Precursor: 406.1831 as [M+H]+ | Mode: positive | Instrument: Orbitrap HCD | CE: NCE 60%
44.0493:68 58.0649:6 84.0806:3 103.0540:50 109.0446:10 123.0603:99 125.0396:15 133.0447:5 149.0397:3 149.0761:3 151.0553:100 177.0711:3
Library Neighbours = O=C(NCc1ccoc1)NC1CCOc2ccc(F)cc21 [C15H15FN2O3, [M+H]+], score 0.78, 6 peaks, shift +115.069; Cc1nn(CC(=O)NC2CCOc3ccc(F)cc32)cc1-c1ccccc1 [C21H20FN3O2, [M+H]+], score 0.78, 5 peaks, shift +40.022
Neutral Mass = 405.1752
Candidate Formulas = C17H28F5NO2S (-0.7 ppm), C22H25F2NO4 (+1.6 ppm), C16H27N3O9 (+2.7 ppm); 55 CHNOPSFCl formulas within 5 ppm
Formula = C22H25F2NO4
Fragments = 151.0553 C9H8FO+; 133.0447 C9H6F+; 125.0396 C7H6FO+; 123.0603 C8H8F+; 109.0446 C7H6F+; 103.0540 C8H7+; 58.0649 C3H8N+; 44.0493 C2H6N+
Diagnostic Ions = 109.0446 = fluorobenzyl
Smiles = OC(CNCC(O)C1CCc2cc(F)ccc2O1)C1CCc2cc(F)ccc2O1
Name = Levonebivolol
